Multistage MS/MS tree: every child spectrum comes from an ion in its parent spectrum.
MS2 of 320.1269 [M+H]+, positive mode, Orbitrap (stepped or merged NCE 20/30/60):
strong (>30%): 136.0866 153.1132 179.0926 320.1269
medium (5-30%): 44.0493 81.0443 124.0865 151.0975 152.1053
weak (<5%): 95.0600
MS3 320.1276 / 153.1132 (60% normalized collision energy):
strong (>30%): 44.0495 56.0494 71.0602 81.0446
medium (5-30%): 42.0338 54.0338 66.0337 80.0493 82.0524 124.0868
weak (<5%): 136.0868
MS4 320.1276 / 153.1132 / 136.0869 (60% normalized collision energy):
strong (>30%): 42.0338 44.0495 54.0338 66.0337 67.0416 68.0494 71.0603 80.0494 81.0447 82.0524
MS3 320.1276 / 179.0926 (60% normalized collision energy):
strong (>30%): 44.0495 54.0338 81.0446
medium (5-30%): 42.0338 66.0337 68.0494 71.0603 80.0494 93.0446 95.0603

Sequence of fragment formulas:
C15H19ClN5O+, minus C8H6ClNO gives C7H13N4+, minus H3N gives C7H10N3+
C15H19ClN5O+, minus C7H8ClN gives C8H11N4O+
{"formula": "C15H18ClN5O", "smiles": "Cc1ccc(NC(=O)NCc2ccnc(N(C)C)n2)cc1Cl"}
